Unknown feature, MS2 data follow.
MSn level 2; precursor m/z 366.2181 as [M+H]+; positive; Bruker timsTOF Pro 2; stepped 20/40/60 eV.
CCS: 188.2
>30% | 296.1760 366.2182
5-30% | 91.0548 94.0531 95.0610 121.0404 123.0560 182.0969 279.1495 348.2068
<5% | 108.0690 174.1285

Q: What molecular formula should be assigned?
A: C22H27N3O2
Q: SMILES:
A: CC(C)C(=O)Nc1cc(C(=O)N2CCCC2CCc2ccccc2)ccn1
